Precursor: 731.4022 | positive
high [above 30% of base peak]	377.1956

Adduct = [2M+Na]+
Neutral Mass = 354.2056
Formula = C20H26N4O2
Fragments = 377.1956 C20H26N4NaO2+
Smiles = C1CCCC(NC(=O)N2CCN(C(=O)c3ccc4[nH]ccc4c3)CC2)C1
Name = N-cyclohexyl-4-(1H-indole-5-carbonyl)piperazine-1-carboxamide
Instrument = Bruker timsTOF Pro 2
Collision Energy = 40 eV
Ccs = 267.3
